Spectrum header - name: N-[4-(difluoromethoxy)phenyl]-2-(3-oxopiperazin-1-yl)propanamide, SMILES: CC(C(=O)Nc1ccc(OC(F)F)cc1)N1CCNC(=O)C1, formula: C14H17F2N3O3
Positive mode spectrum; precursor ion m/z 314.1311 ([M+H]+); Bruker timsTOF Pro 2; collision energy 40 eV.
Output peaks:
HIGH: 99.092,127.087 | MID: 70.065,82.065,84.068 | LOW: 100.063,152.051
